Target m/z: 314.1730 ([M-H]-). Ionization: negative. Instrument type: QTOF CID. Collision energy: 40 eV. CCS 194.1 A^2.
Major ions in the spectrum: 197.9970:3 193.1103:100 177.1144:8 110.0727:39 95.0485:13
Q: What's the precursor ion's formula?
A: C15H20N7O-
Q: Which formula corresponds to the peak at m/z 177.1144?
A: C9H13N4-
Q: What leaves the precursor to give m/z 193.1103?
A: C6H7N3
Q: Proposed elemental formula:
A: C15H21N7O
Q: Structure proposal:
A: Cc1cc(NC(=O)CN2CCn3c(nnc3C3CC3)C2)n(C)n1
